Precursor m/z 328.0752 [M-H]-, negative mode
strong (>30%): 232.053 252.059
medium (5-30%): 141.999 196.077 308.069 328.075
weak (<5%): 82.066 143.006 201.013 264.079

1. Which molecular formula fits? C15H17ClFNO4
2. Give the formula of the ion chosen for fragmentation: C15H16ClFNO4-
3. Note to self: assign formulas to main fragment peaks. 308.069 C15H15ClNO4-, 252.059 C13H12ClFNO-, 232.053 C13H11ClNO-
4. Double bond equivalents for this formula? 7
5. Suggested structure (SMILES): COCC1(C(=O)O)CCCN1C(=O)c1ccc(C)c(Cl)c1F
6. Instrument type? Bruker timsTOF Pro 2
7. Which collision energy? stepped 20/40/60 eV
8. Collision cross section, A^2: 171.2
